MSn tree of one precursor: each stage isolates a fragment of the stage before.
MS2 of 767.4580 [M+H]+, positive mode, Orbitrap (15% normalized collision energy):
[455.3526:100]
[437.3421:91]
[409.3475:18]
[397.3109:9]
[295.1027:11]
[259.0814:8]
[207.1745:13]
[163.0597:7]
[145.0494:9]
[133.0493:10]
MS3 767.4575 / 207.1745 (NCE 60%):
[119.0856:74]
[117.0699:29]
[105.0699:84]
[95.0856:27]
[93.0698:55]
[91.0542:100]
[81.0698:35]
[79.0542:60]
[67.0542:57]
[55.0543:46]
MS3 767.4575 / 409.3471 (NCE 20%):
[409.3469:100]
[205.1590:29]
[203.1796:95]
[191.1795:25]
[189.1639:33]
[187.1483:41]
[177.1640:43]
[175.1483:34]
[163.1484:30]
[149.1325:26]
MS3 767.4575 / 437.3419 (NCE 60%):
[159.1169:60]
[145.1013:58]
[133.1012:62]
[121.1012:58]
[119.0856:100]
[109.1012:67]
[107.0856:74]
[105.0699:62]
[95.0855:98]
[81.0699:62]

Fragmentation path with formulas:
C41H67O13+, minus C27H44O12 gives C14H23O+
C41H67O13+, minus C12H22O12 gives C29H45O+
C41H67O13+, minus C11H22O11 gives C30H45O2+
{"formula": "C41H66O13", "class": "Triterpenoids", "np_class": "Terpenoids / Triterpenoids", "smiles": "C1(O)C(O)COC(OC2CCC3(C)C(CCC4(C)C3CC=C3C5CC(C)(C)CCC5(C(=O)O)CCC34C)C2(C)CO)C1OC1OC(CO)C(O)C(O)C1O", "name": "Cauloside C"}
